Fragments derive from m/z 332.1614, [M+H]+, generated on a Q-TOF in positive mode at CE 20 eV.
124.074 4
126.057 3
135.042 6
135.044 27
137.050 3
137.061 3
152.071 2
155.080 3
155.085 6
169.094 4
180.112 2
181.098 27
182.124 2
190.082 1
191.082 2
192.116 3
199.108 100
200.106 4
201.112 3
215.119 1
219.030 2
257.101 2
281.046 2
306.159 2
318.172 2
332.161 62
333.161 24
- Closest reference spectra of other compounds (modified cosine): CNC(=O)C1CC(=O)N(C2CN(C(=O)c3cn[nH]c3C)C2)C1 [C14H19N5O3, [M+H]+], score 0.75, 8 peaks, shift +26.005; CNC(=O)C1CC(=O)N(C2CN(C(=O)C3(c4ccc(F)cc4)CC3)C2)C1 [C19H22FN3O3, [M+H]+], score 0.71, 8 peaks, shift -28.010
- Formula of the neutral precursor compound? C17H21N3O4
- Fragment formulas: 181.098 C9H13N2O2+; 137.061 C8H9O2+; 135.044 C8H7O2+
- Which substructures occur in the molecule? amide, lactam, methoxy, benzene ring
- Elucidated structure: CNC(=O)C1CC(=O)N(C2CN(C(=O)c3ccc(OC)cc3)C2)C1
